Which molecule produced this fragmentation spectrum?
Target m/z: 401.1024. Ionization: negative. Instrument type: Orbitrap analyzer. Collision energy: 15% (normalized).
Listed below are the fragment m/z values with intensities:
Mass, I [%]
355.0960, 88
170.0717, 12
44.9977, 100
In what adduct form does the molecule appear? [M+HCOO]-. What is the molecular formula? C18H17ClN4O2. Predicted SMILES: COc1cc(Cl)cc(C(=O)NCCc2cnn(-c3ccccc3)n2)c1.
